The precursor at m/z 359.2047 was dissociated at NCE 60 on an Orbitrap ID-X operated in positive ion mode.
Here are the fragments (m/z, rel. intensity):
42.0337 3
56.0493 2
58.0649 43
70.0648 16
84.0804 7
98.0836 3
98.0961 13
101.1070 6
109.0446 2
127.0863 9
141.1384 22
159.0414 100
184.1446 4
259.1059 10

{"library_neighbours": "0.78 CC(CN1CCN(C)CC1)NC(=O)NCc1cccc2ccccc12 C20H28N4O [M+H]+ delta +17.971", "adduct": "[M+H]+", "neutral_mass": "358.1980", "formula": "C17H25F3N4O", "fragments": "259.1059 C12H14F3N2O+; 159.0414 C8H6F3+; 141.1384 C8H17N2+; 127.0863 C6H11N2O+; 98.0961 C6H12N+; 84.0804 C5H10N+; 70.0648 C4H8N+; 58.0649 C3H8N+", "rdbe": "6", "groups": "tertiary amine; urea; benzene ring; piperazine; trifluoromethyl", "smiles": "CC(CN1CCN(C)CC1)NC(=O)NCc1cccc(C(F)(F)F)c1"}
